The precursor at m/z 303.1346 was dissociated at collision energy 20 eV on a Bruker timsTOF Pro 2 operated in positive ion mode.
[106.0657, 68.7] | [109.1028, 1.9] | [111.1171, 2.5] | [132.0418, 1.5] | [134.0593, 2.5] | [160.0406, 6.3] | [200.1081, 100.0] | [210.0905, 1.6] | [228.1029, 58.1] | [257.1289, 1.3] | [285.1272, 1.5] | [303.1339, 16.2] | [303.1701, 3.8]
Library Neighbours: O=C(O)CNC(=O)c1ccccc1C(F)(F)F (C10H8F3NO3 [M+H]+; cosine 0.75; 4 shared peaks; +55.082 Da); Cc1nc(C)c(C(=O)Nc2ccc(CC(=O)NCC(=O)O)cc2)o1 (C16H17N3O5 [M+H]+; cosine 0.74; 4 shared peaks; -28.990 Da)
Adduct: [M+H]+
Neutral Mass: 302.1267
Formula: C16H18N2O4
Fragments: 228.1029 C14H14NO2+, 200.1081 C13H14NO+, 160.0406 C9H6NO2+, 106.0657 C7H8N+
Smiles: O=C(O)CNC(=O)Cc1ccc(NC(=O)C2CC=CC2)cc1
